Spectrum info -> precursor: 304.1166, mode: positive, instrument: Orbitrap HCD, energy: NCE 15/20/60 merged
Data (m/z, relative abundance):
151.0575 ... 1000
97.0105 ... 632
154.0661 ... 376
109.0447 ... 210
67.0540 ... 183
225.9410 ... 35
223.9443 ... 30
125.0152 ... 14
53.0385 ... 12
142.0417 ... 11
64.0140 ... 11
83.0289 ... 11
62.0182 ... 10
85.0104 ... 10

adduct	[M+H]+
formula	C17H18FNOS
smiles	O=C(Cc1ccc(F)cc1)NC1(c2cccs2)CCCC1
